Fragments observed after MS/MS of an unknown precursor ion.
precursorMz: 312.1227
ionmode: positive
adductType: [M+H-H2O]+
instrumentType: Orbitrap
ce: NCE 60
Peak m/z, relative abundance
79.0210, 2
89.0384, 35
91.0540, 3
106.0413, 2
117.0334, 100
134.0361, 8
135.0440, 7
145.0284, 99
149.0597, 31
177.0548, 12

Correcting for [M+H-H2O]+, the parent compound comes out at 312.1227 + 17.0033 = 329.1260 Da.
24 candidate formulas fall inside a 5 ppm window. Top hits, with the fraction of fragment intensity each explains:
C18H19NO5 -1.0 ppm, 99%
C13H20ClN5O3 +1.6 ppm, 99%
C11H19N7O3S -3.1 ppm, 100%
Rather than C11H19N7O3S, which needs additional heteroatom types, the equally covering C18H19NO5 is selected (-1.0 ppm, RDBE 10).
Peak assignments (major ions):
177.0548 C10H9O3+, loss of C8H9NO; feruloyl acylium
149.0597 C9H9O2+, loss of C9H9NO2
145.0284 C9H5O2+, loss of C9H13NO2
135.0440 C8H7O2+, loss of C10H11NO2
134.0361 C8H6O2+, loss of C10H12NO2
117.0334 C8H5O+, loss of C10H13NO3
91.0540 C7H7+, loss of C11H11NO4; benzyl/tropylium
89.0384 C7H5+, loss of C11H13NO4
For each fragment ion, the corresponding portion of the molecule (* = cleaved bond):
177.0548 *C(=O)C=Cc1ccc(O)c(OC)c1
149.0597 *C=Cc1ccc(O)c(OC)c1
145.0284 *C(=O)C=Cc1ccc(O)c(*)c1
135.0440 *CC(O)c1ccc(O)cc1
These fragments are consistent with N-Feruloyloctopamine, C18H19NO5 (COc1cc(C=CC(=O)NCC(O)c2ccc(O)cc2)ccc1O).
